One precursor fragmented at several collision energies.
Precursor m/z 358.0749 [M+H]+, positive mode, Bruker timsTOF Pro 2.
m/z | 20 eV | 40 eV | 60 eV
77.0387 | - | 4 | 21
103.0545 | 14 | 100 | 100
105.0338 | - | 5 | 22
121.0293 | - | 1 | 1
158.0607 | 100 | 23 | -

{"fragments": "158.0607 C10H8NO+, 105.0338 C7H5O+, 77.0387 C6H5+", "formula": "C18H15NO5S", "name": "(5-phenyl-1,3-oxazol-2-yl)methyl 4-methanesulfonylbenzoate", "smiles": "CS(=O)(=O)c1ccc(C(=O)OCc2ncc(-c3ccccc3)o2)cc1"}
